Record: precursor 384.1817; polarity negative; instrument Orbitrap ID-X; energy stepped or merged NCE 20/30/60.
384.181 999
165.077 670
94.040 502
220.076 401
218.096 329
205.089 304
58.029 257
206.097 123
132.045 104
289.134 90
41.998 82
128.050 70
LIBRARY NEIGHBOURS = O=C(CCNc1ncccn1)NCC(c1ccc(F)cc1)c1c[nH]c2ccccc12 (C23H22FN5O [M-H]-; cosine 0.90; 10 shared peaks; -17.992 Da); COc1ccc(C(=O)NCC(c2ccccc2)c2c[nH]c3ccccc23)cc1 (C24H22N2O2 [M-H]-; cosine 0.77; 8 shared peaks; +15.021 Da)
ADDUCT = [M-H]-
NEUTRAL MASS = 385.1903
CANDIDATE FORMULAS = C13H29FN5O5P (-0.1 ppm), C15H30ClF2N5S (+2.9 ppm), C23H23N5O (-3.3 ppm); 29 CHNOPSFCl formulas within 5 ppm
FORMULA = C23H23N5O
DIAGNOSTIC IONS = 41.998 = cyanate
SMILES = O=C(CCNc1ncccn1)NCC(c1ccccc1)c1c[nH]c2ccccc12
